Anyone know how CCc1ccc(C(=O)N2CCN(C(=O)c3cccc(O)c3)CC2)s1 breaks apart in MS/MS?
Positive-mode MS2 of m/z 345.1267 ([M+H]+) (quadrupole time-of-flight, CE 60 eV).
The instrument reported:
<peaks>
65.039;7 <C5H5+>
67.055;5 <C5H7+>
77.039;16 <C6H5+>
93.034;43 <C6H5O+>
96.003;29 <C5H4S+>
111.027;12 <C6H7S+>
121.029;21 <C7H5O2+>
123.998;40 <C6H4OS+>
130.066;16 <C9H8N+>
139.022;100 <C7H7OS+>
158.060;5 <C10H8NO+>
</peaks>
CCS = 186.2
